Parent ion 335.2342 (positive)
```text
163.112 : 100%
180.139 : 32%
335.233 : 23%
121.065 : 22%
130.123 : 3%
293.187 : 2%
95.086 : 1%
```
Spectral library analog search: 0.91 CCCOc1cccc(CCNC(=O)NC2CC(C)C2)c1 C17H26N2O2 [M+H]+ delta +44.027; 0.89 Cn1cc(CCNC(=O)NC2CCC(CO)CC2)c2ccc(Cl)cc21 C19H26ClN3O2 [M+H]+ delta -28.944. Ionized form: [M+H]+. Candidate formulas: C18H35ClO3 (-1.6 ppm), C19H30N2O3 (+3.8 ppm), C17H32F2N2S (+4.5 ppm), C16H32ClFN4 (-9.1 ppm); 16 CHNOPSFCl formulas within 10 ppm. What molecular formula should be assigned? C19H30N2O3. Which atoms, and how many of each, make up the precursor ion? C19H31N2O3+. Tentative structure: C(C)(C)Oc1ccc(CCNC(=O)NC2CCC(CO)CC2)cc1. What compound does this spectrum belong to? 3-{2-[4-(propan-2-yloxy)phenyl]ethyl}-1-[(1s,4s)-4-(hydroxymethyl)cyclohexyl]urea. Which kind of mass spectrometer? Bruker timsTOF Pro 2. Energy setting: 20 eV.
